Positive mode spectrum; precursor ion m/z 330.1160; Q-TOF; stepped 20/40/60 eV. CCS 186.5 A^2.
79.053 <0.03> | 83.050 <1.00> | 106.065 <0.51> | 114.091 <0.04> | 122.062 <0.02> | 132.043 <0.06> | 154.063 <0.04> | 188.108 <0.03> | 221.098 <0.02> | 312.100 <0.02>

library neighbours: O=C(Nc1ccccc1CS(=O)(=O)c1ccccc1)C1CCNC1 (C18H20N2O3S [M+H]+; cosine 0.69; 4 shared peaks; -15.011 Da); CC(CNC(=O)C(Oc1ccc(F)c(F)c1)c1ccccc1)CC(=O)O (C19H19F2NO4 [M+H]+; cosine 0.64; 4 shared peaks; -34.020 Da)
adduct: [M+H]+
neutral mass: 329.1086
formula: C18H19NO3S
groups: amide, sulfone, benzene ring
smiles: O=S(=O)(Cc1ccccc1NC(=O)C1CC1C)c1ccccc1
name: N-{2-[(benzenesulfonyl)methyl]phenyl}-2-methylcyclopropane-1-carboxamide
